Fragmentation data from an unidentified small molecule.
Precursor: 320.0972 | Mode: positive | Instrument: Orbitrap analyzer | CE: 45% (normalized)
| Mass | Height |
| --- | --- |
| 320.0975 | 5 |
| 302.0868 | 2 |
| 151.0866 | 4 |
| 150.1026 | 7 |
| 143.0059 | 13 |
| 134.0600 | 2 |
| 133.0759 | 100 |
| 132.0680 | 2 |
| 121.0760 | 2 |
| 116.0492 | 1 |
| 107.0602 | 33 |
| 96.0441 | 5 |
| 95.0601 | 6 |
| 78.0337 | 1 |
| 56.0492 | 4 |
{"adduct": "[M+H]+", "formula": "C16H15ClFN3O", "smiles": "c1(N2CC(NC(=O)Cc3c(F)cccc3Cl)C2)ccccn1"}
